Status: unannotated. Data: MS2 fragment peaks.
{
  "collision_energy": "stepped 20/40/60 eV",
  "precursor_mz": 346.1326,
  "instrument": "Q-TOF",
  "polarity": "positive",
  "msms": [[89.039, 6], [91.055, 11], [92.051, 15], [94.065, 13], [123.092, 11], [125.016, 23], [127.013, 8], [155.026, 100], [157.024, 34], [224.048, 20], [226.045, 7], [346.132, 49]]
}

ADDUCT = [M+H]+
FORMULA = C18H20ClN3O2
SMILES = COc1ccc(Cl)c(CNC2CC(=O)N(C)C2c2cccnc2)c1
